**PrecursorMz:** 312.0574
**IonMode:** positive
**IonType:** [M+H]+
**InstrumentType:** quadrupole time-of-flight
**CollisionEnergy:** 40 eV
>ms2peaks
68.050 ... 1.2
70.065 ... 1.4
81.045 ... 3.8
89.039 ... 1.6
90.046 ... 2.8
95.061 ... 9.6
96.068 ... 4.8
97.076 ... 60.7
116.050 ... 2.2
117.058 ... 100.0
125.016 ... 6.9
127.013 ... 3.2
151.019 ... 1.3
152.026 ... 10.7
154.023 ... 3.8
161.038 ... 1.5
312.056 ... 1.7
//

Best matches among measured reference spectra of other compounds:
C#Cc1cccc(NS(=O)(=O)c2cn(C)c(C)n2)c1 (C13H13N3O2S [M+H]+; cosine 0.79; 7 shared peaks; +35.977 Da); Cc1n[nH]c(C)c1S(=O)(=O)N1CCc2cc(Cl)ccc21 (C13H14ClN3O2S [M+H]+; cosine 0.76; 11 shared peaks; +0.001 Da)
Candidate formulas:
C13H14ClN3O2S (+1.9 ppm), C9H7F2N9S (-3.8 ppm), C10H12ClF2N3O4 (+5.4 ppm); 71 CHNOPSFCl formulas within 10 ppm
Which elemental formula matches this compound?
C13H14ClN3O2S
Diagnostic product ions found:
125.016 = chlorobenzyl
Unsaturation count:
8
Assigned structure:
c1nn(C)c(S(=O)(=O)N2Cc3ccc(Cl)cc3C2)c1C
